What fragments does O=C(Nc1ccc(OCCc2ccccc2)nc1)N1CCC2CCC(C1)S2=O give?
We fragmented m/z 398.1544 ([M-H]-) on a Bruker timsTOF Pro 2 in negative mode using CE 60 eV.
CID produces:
**BIG PEAKS [>30%]** 108.034; 135.020
**MID-SIZE PEAKS [5-30%]** 85.012; 86.007; 97.012; 98.020; 140.054
**SMALL PEAKS [<5%]** 82.067; 87.028; 109.011; 125.029
